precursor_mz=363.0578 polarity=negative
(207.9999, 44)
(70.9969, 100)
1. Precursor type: [M-H]-
2. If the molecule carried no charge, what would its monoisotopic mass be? 364.0648
3. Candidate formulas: C17H17ClN2O3S (+0.6 ppm), C10H16F3N2O7P (+1.0 ppm), C17H11F3N2O4 (-5.5 ppm), C14H17FO8S (+6.2 ppm), C14H18ClF5OS (-10.0 ppm); 154 CHNOPSFCl formulas within 10 ppm
4. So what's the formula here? C17H17ClN2O3S
5. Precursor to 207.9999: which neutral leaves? C7H9NO3
6. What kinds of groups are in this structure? carboxylic acid, amide, benzene ring, piperidine, thiazole, aryl chloride
7. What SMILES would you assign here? Cc1nc(-c2ccc(Cl)cc2)sc1C(=O)N1CCCC(C(=O)O)C1
8. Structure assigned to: 1-[2-(4-chlorophenyl)-4-methyl-1,3-thiazole-5-carbonyl]piperidine-3-carboxylic acid
9. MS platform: Bruker timsTOF Pro 2
10. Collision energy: 40 eV
11. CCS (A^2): 191.2
